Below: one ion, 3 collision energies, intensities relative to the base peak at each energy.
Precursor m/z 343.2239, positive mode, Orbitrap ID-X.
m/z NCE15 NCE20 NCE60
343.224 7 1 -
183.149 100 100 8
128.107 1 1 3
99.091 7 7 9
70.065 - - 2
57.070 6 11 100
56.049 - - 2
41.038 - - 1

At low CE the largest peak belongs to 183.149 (C10H19N2O+); by high CE, 57.070 (C4H9+) is largest.
adduct: [M+H]+
fragments: 183.149 C10H19N2O+, 57.070 C4H9+
formula: C18H26N6O
smiles: Cc1ccc(-n2nnnc2CN2CCN(C(=O)C(C)(C)C)CC2)cc1
